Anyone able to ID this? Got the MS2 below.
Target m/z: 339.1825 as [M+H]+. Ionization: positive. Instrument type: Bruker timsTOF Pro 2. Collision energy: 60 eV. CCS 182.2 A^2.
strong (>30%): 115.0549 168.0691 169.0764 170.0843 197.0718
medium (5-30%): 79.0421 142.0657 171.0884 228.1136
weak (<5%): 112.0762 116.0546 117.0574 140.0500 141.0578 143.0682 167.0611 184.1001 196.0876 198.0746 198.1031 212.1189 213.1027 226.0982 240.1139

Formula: C19H22N4O2
Smiles: CN(CCN1CCCC1=O)C(=O)c1ccc(Nc2ccncc2)cc1
